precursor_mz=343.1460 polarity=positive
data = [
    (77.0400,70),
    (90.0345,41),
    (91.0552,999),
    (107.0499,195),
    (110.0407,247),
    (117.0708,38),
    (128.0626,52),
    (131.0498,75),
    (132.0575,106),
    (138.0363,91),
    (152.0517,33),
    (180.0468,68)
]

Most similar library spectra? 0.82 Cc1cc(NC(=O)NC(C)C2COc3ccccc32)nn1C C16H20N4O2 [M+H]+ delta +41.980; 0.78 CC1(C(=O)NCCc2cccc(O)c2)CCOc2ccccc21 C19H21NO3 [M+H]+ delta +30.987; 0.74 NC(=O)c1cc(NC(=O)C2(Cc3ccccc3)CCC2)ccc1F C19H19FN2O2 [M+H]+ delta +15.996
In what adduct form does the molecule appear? [M+H]+
exact_mass_neutral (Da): 342.1380
Top-ranked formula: C19H19FN2O3
What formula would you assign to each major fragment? 180.0468 C9H7FNO2+, 138.0363 C7H5FNO+, 132.0575 C9H8O+, 128.0626 C10H8+, 110.0407 C6H5FN+
Anyone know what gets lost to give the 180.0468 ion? C10H13NO
Translate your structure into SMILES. C=CCOc1ccccc1CNC(=O)c1ccc(F)c(NC(C)=O)c1
Instrument: Bruker timsTOF Pro 2
Energy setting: 60 eV
Collision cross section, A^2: 255.4
